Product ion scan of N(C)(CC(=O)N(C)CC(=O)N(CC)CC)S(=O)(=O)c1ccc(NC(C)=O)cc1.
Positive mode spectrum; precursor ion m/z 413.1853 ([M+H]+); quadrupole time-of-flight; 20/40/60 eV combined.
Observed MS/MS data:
340.0963 92 C14H18N3O5S+
312.1019 37 C13H18N3O4S+
271.0754 22 C11H15N2O4S+
241.0649 41
198.0230 100 C8H8NO3S+
191.1186 5
162.0671 4
156.0121 5 C6H6NO2S+
150.0563 4 C8H8NO2+
148.0768 8
134.0610 48 C8H8NO+
113.0717 6 C5H9N2O+
112.0399 3 C5H6NO2+
108.0453 15 C6H6NO+
93.0343 8
92.0501 4 C6H6N+
CCS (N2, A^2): 199.5
